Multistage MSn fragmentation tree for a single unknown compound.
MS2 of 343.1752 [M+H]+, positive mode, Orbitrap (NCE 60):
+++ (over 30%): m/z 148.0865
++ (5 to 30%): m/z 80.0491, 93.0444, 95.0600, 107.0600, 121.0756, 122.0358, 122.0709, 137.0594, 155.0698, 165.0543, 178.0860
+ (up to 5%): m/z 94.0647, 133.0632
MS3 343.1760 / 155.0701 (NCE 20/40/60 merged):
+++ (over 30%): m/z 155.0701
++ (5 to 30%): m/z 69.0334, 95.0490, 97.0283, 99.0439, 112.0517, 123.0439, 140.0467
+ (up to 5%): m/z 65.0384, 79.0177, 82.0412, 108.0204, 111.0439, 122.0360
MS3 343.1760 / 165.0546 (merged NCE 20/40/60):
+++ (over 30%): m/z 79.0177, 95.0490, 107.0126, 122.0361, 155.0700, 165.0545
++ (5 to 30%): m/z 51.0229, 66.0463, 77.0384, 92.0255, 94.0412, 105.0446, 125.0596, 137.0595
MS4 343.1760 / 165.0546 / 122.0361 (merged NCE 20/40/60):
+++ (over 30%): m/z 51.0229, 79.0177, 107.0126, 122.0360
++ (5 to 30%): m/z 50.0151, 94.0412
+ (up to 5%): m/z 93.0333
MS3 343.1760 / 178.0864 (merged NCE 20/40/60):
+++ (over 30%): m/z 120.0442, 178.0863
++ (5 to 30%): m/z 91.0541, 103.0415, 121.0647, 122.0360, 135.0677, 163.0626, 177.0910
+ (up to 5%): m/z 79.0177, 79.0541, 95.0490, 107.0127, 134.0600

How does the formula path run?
C18H23N4O3+, minus C9H14N4 gives C9H9O3+, minus C2H3O gives C7H6O2+
C18H23N4O3+, minus C8H11N3O gives C10H12NO2+
{"formula": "C18H22N4O3", "smiles": "COc1cc(OC)cc(C(=O)N(C)C2CN(c3ccc(C)nn3)C2)c1", "name": "3,5-dimethoxy-N-methyl-N-[1-(6-methylpyridazin-3-yl)azetidin-3-yl]benzamide"}
